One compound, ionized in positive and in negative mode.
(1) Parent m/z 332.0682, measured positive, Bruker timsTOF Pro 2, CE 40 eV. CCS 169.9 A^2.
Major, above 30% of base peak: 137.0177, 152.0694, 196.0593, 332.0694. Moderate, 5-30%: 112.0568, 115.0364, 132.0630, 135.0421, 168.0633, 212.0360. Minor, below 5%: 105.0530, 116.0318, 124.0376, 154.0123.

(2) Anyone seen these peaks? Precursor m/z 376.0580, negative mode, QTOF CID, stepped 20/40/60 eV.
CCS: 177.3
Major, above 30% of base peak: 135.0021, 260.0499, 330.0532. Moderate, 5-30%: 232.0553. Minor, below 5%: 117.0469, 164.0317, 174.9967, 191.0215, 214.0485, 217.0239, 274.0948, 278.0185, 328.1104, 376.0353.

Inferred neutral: 331.0609 from 332.0682 as [M+H]+, 331.0598 from 376.0580 as [M+HCOO]-
Determine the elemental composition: C13H12F3N3O2S. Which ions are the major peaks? from the [M+H]+ precursor, 168.0633 C6H9F3NO+; 135.0421 C6H6F3+; 132.0630 C6H8F2N+; 124.0376 C4H5F3N+; 115.0364 C3H6F3O+. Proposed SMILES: O=C(c1nc2cnccc2s1)N1CCCC(O)(C(F)(F)F)C1.
